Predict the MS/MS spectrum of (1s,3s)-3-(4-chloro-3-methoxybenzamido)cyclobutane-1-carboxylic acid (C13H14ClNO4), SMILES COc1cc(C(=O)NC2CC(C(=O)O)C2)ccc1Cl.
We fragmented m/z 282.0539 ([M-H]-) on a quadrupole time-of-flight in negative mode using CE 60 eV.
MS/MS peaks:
LARGE, above 30% of base peak at m/z 194.001 [C9H5ClNO2-], 179.985 [C8H3ClNO2-], 125.989 [C6H3ClO-], 172.039, 192.994 [C9H4ClNO2-].
MEDIUM, 5-30% at m/z 118.031 [C7H4NO-], 91.019 [C6H3O-], 164.998, 150.013 [C8H5ClN-], 131.040 [C8H5NO-], 129.023 [C8H3NO-].
